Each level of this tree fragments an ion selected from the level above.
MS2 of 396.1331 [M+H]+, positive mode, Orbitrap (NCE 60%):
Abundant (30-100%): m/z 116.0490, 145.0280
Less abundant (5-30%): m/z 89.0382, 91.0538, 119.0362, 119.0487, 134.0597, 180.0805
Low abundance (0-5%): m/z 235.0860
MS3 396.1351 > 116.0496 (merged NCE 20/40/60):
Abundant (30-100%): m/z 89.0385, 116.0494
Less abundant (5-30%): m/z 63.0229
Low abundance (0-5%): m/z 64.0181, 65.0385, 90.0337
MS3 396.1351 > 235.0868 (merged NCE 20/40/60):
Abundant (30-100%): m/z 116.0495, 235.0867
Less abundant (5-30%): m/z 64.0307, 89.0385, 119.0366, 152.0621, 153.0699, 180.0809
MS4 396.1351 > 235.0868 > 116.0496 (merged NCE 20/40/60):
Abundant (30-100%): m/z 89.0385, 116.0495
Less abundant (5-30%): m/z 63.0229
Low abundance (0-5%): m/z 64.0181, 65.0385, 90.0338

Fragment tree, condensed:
C24H18N3O3+ -(C16H12N2O3)-> C8H6N+
C24H18N3O3+ -(C9H7NO2)-> C15H11N2O+ -(C7H5NO)-> C8H6N+
1. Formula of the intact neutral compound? C24H17N3O3
2. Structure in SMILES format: N#Cc1ccccc1COc1ccc(C=NNC(=O)c2cc3ccccc3o2)cc1
